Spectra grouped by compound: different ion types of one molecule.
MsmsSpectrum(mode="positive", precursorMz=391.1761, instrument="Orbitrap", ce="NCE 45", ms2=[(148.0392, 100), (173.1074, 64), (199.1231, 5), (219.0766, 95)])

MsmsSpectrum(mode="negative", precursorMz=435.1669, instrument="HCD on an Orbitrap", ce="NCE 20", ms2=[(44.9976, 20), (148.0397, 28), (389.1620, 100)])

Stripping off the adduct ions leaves 390.1688 from 391.1761 as [M+H]+; 390.1687 from 435.1669 as [M+HCOO]-.
FORMULA	C22H22N4O3
FRAGMENTS	from the [M+H]+ precursor, 219.0766 C11H11N2O3+; 199.1231 C13H15N2+; 173.1074 C11H13N2+; 148.0392 C8H6NO2+
SMILES	c1cccc2c1oc(=O)n2CC(=O)NCCn1nc(C)c(-c2ccccc2)c1C
